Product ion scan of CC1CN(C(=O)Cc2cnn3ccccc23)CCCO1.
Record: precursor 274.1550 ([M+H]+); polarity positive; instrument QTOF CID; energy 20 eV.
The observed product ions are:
mz,intensity
116.107,23
131.061,77
159.056,12
274.156,100
